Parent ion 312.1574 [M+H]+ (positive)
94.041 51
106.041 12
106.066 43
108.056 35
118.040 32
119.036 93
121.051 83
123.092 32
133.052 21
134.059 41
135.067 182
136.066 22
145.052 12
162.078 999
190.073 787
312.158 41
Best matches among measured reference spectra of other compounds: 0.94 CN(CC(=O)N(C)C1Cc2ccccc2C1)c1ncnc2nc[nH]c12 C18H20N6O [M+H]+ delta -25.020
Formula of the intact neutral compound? C15H17N7O
Ion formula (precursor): C15H18N7O+
Fragment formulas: 190.073 C8H8N5O+, 162.078 C7H8N5+, 119.036 C5H3N4+
What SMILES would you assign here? CC(NC(=O)CN(C)c1ncnc2nc[nH]c12)c1ccccn1
MS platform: Bruker timsTOF Pro 2
Which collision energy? 20/40/60 eV combined
Collision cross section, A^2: 174.5
